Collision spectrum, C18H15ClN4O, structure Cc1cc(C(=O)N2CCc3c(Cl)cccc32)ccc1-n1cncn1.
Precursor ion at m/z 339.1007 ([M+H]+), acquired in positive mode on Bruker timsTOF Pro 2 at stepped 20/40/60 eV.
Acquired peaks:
89.0392	6
90.0467	5
104.0504	5
117.0558	2
118.0416	4
131.0607	17
159.0764	55
162.0110	4
186.0667	7
339.1014	100
Ion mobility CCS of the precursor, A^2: 193.3
